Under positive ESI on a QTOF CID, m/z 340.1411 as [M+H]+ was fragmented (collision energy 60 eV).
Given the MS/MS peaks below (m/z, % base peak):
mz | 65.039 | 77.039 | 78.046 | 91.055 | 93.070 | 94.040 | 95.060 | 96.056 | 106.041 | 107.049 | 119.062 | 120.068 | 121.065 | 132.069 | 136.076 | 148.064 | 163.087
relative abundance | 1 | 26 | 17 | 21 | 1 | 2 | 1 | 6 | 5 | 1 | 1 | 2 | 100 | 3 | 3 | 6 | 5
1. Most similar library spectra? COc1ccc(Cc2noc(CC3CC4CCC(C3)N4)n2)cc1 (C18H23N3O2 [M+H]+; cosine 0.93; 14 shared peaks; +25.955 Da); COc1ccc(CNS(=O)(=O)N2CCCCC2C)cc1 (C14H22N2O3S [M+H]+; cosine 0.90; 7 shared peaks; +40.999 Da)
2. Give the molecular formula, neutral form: C17H17N5O3
3. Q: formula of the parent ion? C17H18N5O3+
4. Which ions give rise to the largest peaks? 121.065 C8H9O+, 91.055 C7H7+, 77.039 C6H5+
5. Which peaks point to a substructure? 121.065 = methoxybenzyl, 91.055 = benzyl/tropylium, 77.039 = phenyl
6. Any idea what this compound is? 4-{3-[(4-methoxyphenyl)methyl]-1,2,4-oxadiazol-5-yl}-1-(1H-pyrazol-4-yl)pyrrolidin-2-one
7. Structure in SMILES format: COc1ccc(Cc2noc(C3CC(=O)N(c4cn[nH]c4)C3)n2)cc1
